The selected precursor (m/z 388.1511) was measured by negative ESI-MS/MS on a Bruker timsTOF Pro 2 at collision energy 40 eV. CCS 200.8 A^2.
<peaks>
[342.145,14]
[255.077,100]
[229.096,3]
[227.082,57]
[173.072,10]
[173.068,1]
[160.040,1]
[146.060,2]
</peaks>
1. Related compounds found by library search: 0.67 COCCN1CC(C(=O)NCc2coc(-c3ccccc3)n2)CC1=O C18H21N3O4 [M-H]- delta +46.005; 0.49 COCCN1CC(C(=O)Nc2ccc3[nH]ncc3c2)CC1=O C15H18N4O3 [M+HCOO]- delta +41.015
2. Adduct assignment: [M+HCOO]-
3. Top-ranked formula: C18H21N3O4
4. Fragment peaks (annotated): 342.145 C18H20N3O4-; 255.077 C14H11N2O3-; 227.082 C13H11N2O2-; 173.072 C10H9N2O-
5. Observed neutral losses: CH2O2 (formic acid from the adduct) to 342.145
6. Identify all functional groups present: amide, benzene ring, morpholine
7. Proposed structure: O=C(CCC(=O)N1CCOCC1)Nc1ccc2oc(C3CC3)nc2c1
